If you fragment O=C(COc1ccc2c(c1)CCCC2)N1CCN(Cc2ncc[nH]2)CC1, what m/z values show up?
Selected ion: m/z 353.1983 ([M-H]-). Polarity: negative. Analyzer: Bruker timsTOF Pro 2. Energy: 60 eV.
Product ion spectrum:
- high [>30%]: 147.082
- mid [5-30%]: 165.115 / 146.097 / 145.066 / 119.050 / 80.038
- low [<5%]: 187.076 / 81.046
CCS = 187.1
